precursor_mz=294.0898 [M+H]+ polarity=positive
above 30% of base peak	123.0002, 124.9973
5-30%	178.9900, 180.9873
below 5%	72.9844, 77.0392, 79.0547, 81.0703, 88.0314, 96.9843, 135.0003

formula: C15H16ClNO3
fragments: 178.9900 C9H4ClO2+; 123.0002 C7H4Cl+
smiles: O=C(NCC(CO)C1CC1)c1oc2ccccc2c1Cl
name: 3-chloro-N-(2-cyclopropyl-3-hydroxypropyl)-1-benzofuran-2-carboxamide
instrument: Bruker timsTOF Pro 2
collision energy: 60 eV
ccs: 164.4
